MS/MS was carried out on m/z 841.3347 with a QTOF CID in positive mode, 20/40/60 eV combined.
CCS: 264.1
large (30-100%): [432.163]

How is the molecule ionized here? [2M+Na]+
What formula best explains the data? C19H22F3N5O2
